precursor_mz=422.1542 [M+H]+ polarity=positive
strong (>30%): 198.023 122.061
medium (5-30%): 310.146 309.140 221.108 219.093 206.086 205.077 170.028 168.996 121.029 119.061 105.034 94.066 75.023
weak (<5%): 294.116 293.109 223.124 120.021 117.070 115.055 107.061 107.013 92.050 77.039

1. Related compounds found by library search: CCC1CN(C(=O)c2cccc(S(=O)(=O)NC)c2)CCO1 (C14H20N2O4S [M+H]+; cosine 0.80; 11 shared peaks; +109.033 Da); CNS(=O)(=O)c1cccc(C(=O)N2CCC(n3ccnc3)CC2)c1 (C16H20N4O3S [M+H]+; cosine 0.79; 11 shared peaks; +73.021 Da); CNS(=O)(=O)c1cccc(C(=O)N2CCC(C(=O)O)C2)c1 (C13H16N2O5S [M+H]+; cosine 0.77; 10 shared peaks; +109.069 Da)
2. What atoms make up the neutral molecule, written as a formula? C23H23N3O3S
3. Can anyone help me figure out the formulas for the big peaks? 219.093 C15H11N2+, 205.077 C14H9N2+, 198.023 C8H8NO3S+, 170.028 C7H8NO2S+, 168.996 C7H5O3S+, 122.061 C7H8NO+, 119.061 C7H7N2+, 105.034 C7H5O+
4. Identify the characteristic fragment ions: 105.034 = benzoyl
5. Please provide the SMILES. CNS(=O)(=O)c1cccc(C(=O)Nc2ccccc2N2CCc3ccccc3C2)c1
6. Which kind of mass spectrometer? Bruker timsTOF Pro 2
7. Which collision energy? 60 eV
8. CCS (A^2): 204.2
